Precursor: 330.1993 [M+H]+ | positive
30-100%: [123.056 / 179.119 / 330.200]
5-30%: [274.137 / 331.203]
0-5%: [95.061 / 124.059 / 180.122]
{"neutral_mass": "329.1915", "candidate_formulas": "C18H29ClFNO (-0.4 ppm), C16H25F2N3O2 (+1.6 ppm), C19H27N3S (-1.7 ppm), C14H30F2NO3P (-3.4 ppm); 25 CHNOPSFCl formulas within 10 ppm", "formula": "C16H25F2N3O2", "fragments": "274.137 C12H18F2N3O2+", "smiles": "c1(CC)c(C(=O)N2CCC(F)(F)C(CO)C2)cnn1CC(C)C", "name": "{1-[5-ethyl-1-(2-methylpropyl)-1H-pyrazole-4-carbonyl]-4,4-difluoropiperidin-3-yl}methanol", "instrument": "Bruker timsTOF Pro 2", "collision_energy": "20/40/60 eV combined", "ccs": "177.6"}
